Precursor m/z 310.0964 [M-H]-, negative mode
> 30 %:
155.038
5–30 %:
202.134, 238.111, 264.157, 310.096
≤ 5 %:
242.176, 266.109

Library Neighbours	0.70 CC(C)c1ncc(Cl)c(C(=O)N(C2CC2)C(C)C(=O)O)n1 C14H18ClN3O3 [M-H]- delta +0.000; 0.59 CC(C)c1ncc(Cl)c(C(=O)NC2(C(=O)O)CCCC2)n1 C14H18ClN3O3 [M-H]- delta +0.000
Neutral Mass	311.1037
Formula	C14H18ClN3O3
Fragments	238.111 C12H17ClN3-, 202.134 C12H16N3-, 155.038 C7H8ClN2-
Smiles	CC(C)c1ncc(Cl)c(C(=O)N2CCCCC2C(=O)O)n1
Instrument	Bruker timsTOF Pro 2
Collision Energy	20/40/60 eV combined
Ccs	173.5
